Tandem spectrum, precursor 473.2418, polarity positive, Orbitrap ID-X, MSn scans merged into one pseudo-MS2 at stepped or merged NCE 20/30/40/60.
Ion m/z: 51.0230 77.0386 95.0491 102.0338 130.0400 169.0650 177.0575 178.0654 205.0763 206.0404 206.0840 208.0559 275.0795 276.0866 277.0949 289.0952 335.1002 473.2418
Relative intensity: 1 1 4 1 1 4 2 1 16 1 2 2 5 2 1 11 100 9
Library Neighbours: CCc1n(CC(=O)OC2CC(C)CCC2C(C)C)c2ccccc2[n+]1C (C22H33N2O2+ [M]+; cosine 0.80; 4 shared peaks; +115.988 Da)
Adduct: [M]+
Formula: C27H32F3N2O2+
Precursor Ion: C27H32F3N2O2+
Fragments: 335.1002 C17H14F3N2O2+; 289.0952 C16H12F3N2+; 275.0795 C15H10F3N2+; 205.0763 C14H9N2+; 95.0491 C6H7O+
Smiles: CC1CCC(C(C)C)C(OC(=O)Cn2c(-c3cccc(C(F)(F)F)c3)[n+](C)c3ccccc32)C1
